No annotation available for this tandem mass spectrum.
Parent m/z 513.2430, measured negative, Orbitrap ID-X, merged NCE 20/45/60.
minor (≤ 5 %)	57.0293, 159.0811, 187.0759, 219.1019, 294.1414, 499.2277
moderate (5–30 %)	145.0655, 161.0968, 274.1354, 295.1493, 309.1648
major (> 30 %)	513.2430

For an [M-H]- ion, the uncharged species has mass 513.2430 + 1.0073 = 514.2503 Da.
Mass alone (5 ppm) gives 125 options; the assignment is C33H35FO4, error -3.2 ppm, RDBE 16.
Fragment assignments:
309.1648 C24H21-, loss of C9H13FO4
274.1354 C20H18O-, loss of C13H16FO3
187.0759 C12H11O2-, loss of C21H23FO2
161.0968 C11H13O-, loss of C22H21FO3
145.0655 C10H9O-, loss of C23H25FO3
Parts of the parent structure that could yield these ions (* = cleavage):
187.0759 *c1cccc(C(CC(=O)O)C2CC2)c1
145.0655 *Oc1cccc(C(*)C2CC2)c1
ID: COc1ccc(F)c(-c2ccc(COc3cccc(C(CC(=O)O)C4CC4)c3)cc2C2=CCCC2(C)C)c1  FORMULA: C33H35FO4
